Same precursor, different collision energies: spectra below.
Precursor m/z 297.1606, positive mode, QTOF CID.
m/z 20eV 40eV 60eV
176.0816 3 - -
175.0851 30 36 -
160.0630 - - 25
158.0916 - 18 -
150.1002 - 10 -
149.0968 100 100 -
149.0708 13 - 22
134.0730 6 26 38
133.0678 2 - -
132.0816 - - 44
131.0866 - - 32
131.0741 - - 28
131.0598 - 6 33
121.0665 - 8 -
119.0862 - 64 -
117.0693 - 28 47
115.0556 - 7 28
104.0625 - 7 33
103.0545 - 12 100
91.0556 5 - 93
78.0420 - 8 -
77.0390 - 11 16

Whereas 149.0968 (C10H13O+) is the most intense fragment under gentle conditions, 103.0545 (C8H7+) prevails under harsh ones.
ADDUCT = [M+H]+
FORMULA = C18H20N2O2
SMILES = COc1ccc(C)cc1C(C)Nc1ccc2c(c1)C(=O)NC2
